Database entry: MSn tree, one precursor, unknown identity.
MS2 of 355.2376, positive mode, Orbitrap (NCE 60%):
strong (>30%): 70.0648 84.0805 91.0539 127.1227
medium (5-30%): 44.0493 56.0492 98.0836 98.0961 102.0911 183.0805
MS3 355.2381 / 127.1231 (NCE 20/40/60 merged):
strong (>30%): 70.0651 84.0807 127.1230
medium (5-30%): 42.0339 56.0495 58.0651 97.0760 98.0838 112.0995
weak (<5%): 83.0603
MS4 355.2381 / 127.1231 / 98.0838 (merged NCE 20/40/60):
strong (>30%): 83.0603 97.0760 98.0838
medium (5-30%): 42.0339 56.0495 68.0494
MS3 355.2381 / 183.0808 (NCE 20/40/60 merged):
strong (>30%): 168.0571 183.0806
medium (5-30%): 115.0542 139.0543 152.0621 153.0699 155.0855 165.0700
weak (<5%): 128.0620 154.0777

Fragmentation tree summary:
C22H31N2O2+, minus C15H16O2 gives C7H15N2+, minus C2H5 gives C5H10N2+
C22H31N2O2+, minus C9H20N2O gives C13H11O+
Ionized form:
[M+H]+
What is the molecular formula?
C22H30N2O2
Predicted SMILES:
OCCCN1CCN(CCCOc2ccccc2-c2ccccc2)CC1
